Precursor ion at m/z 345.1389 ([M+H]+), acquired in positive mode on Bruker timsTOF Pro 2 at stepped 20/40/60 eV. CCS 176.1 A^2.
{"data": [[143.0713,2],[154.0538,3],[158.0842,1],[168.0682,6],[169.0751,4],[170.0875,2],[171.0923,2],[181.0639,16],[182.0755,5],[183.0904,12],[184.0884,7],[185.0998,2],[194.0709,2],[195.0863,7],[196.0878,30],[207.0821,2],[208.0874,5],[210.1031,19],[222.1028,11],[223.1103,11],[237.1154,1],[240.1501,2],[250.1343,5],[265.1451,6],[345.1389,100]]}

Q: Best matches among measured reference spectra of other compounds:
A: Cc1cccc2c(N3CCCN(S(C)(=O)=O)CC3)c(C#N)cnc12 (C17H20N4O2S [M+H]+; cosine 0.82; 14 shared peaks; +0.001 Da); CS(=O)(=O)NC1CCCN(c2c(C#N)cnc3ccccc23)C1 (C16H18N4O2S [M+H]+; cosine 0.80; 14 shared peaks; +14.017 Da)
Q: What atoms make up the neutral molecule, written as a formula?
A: C17H20N4O2S
Q: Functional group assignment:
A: nitrile; sulfonamide; benzene ring; pyridine; piperidine
Q: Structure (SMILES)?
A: Cc1cccc2c(N3CCC(NS(C)(=O)=O)CC3)c(C#N)cnc12
